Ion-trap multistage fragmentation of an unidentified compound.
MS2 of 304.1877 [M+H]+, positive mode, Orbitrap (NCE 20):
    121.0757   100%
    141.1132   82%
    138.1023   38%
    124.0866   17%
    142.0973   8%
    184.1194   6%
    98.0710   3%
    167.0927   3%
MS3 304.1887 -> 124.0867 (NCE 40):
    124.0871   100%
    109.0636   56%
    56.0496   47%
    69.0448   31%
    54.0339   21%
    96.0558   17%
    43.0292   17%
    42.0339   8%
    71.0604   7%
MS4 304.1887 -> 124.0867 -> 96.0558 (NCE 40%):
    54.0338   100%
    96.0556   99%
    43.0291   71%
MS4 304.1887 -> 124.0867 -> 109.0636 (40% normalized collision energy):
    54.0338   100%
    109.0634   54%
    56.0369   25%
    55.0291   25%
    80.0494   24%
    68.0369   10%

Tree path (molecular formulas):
C14H22N7O+ -(C8H12N4O)-> C6H10N3+ -(C2H4)-> C4H6N3+
C14H22N7O+ -(C8H12N4O)-> C6H10N3+ -(CH3)-> C5H7N3+
formula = C14H21N7O
smiles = CCc1nc(C(C)NC(=O)NC2CCCc3cn[nH]c32)n[nH]1
